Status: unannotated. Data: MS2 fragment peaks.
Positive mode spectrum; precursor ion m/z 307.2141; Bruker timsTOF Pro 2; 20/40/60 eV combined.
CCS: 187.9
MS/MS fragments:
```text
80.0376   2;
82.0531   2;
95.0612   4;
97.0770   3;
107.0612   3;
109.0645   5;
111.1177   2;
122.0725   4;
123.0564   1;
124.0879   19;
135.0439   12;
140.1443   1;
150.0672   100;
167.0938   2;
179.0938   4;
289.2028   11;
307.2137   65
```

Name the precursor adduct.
[M+H]+
Monoisotopic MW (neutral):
306.2056
Ion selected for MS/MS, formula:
C16H27N4O2+
Fragment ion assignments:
289.2028 C16H25N4O+, 150.0672 C7H8N3O+, 124.0879 C6H10N3+
m/z 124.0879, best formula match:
C6H10N3+
Which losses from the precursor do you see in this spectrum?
H2O (water) to 289.2028
Which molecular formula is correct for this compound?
C16H26N4O2
Index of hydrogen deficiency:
6
Which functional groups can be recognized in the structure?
urea, pyrimidine
Q: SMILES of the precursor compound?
CCc1ncc(NC(=O)NCC2CC(C)(C)OC2(C)C)cn1
